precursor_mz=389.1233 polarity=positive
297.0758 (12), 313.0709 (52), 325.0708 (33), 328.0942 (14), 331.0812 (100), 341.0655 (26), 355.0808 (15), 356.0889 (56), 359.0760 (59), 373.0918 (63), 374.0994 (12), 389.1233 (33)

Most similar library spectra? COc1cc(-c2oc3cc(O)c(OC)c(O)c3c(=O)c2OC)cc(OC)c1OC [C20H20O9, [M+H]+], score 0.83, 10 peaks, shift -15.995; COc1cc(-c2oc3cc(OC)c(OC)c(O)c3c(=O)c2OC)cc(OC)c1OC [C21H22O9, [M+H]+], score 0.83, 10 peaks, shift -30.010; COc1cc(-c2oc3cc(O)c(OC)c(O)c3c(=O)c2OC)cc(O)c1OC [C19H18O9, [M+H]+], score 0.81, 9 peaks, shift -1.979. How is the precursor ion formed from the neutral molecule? [M+H]+. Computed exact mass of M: 388.1158. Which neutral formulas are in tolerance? C20H20O8 (+0.5 ppm), C13H20N6O6S (-1.2 ppm), C9H16F4N10OS (-1.3 ppm), C19H15F3N4O2 (+3.4 ppm); 81 CHNOPSFCl formulas within 5 ppm. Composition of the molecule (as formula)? C20H20O8. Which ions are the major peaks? 373.0918 C19H17O8+, 359.0760 C18H15O8+, 356.0889 C19H16O7+, 355.0808 C19H15O7+, 341.0655 C18H13O7+, 331.0812 C17H15O7+, 325.0708 C18H13O6+, 313.0709 C17H13O6+. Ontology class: Phenylpropanoids and polyketides / Flavonoids. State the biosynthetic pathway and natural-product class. Shikimates and Phenylpropanoids; Flavonoids; Flavonols. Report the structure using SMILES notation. COc1ccc(-c2oc3cc(OC)c(OC)c(O)c3c(=O)c2OC)cc1OC. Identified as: Artemetin. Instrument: Orbitrap ID-X. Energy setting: 45% (normalized).
